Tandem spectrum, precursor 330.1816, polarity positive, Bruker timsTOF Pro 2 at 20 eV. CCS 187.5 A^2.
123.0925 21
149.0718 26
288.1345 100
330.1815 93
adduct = [M+H]+
neutral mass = 329.1739
candidate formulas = C18H23N3O3 (+1.2 ppm), C15H27ClF3NO (+3.0 ppm), C11H28N3O6P (+8.4 ppm), C16H22F3N3O (+8.6 ppm); 36 CHNOPSFCl formulas within 10 ppm
formula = C18H23N3O3
fragments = 288.1345 C15H18N3O3+; 149.0718 C8H9N2O+; 123.0925 C7H11N2+
smiles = COc1ccc(NC(=O)c2cnn3c2CCCC3)cc1OC(C)C
